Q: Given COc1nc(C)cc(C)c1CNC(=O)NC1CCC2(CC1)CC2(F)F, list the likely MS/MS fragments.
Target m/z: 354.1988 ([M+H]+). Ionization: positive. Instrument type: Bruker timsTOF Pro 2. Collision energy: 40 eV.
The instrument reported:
dominant, >30%:
150.092; 138.092; 120.081
intermediate, 5-30%:
193.098 [C10H13N2O2+]; 122.097; 135.069
minor, <5%:
106.066 [C7H8N+]; 107.073 [C7H9N+]; 118.066; 136.076
Collision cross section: 190.1
